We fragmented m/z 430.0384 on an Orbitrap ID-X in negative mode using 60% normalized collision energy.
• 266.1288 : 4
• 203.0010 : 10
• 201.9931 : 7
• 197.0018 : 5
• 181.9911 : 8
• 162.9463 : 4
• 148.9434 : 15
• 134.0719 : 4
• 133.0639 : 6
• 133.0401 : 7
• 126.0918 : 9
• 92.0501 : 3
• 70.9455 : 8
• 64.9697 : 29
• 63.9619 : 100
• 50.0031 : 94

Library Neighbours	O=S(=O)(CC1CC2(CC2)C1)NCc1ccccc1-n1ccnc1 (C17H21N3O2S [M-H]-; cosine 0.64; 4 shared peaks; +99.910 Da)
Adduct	[M-H]-
Neutral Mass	431.0473
Candidate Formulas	C18H20Cl2NO5P (+0.1 ppm), C14H17Cl2F2N3O6 (-1.3 ppm), C17H19Cl2N3O4S (-3.8 ppm); 147 CHNOPSFCl formulas within 5 ppm
Formula	C17H19Cl2N3O4S
Smiles	O=c1c(Cl)c(Cl)cnn1-c1ccc(S(=O)(=O)NC2CCC(CO)CC2)cc1
